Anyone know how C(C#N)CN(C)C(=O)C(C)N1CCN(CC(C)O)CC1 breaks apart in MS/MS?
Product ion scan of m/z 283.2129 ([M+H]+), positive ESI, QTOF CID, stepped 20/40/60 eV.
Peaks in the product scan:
84.0815 | 17 <C5H10N+>; 97.0764 | 18 <C5H9N2+>; 111.0921 | 6 <C6H11N2+>; 112.0998 | 18 <C6H12N2+>; 114.0917 | 14 <C6H12NO+>; 142.1106 | 14 <C7H14N2O+>; 171.1497 | 100 <C9H19N2O+>; 283.2136 | 90 <C14H27N4O2+>
Ion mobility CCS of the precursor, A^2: 163.0
